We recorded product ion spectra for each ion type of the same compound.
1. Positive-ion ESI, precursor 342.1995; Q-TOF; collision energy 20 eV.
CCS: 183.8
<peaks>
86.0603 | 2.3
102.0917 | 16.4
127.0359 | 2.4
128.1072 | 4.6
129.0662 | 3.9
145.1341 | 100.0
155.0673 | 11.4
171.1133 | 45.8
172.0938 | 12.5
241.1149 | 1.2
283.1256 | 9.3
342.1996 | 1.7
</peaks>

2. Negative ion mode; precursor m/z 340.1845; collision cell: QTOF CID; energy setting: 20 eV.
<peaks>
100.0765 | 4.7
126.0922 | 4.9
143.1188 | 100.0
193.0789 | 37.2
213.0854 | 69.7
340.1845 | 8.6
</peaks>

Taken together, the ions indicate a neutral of 341.1922 from 342.1995 as [M+H]+; 341.1918 from 340.1845 as [M-H]-.
{"formula": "C17H25F2N3O2", "fragments": "from the [M+H]+ precursor, 172.0938 C9H12F2N+, 171.1133 C8H15N2O2+, 155.0673 C9H9F2+, 145.1341 C7H17N2O+, 102.0917 C5H12NO+", "smiles": "CCC(NC(=O)NC(C)CC(=O)NC(C)C)c1cc(F)ccc1F"}
